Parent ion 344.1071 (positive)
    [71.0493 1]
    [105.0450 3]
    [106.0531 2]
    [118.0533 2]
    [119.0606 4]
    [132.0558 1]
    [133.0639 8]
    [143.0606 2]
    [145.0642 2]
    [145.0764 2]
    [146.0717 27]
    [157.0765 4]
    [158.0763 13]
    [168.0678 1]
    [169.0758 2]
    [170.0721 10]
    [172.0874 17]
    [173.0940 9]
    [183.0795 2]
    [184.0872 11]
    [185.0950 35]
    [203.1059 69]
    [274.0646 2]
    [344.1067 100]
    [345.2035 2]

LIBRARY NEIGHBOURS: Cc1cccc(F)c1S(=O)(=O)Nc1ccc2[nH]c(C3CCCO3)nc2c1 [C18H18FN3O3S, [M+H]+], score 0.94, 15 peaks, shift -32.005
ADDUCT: [M+H]+
CANDIDATE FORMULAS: C12H12F3N7O2 (-1.8 ppm), C17H17N3O3S (+2.2 ppm), C12H24Cl2N3O2P (+4.4 ppm), C14H21N3O3S2 (-7.6 ppm), C10H18FN3O9 (-8.4 ppm); 78 CHNOPSFCl formulas within 10 ppm
FORMULA: C17H17N3O3S
GROUPS: aniline nitrogen, sulfonamide, benzene ring, imidazole
SMILES: O=S(=O)(Nc1ccc2[nH]c(C3CCCO3)nc2c1)c1ccccc1
INSTRUMENT: Bruker timsTOF Pro 2
COLLISION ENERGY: 20/40/60 eV combined
CCS: 186.3
